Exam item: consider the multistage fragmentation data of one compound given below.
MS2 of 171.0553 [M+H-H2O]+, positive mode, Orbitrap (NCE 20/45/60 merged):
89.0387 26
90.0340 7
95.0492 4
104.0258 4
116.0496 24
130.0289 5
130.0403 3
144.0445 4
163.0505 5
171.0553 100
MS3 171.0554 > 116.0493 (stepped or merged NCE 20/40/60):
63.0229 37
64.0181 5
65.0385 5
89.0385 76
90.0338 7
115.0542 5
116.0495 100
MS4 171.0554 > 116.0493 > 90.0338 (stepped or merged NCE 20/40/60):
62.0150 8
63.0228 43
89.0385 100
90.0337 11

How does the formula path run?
C10H7N2O+ -(C2HNO)-> C8H6N+ -(C2H2)-> C6H4N+
Q: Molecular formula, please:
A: C10H8N2O2
Q: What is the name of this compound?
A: 2-(1H-pyrazol-1-yl)benzoic acid
Q: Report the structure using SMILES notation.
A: O=C(O)c1ccccc1-n1cccn1
